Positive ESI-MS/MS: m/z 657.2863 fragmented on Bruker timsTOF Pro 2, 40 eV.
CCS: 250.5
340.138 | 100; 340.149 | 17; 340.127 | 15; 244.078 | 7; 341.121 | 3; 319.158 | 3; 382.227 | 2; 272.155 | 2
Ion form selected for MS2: [2M+Na]+. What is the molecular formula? C15H19N5O3.
